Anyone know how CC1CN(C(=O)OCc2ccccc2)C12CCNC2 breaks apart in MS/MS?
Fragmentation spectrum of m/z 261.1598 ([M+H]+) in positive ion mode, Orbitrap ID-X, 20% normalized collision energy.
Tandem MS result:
[91.0540 / 100, 96.0805 / 4, 98.0962 / 14, 108.0806 / 6, 110.0962 / 33, 153.1020 / 3, 200.1432 / 38, 217.1699 / 19, 261.1596 / 43]
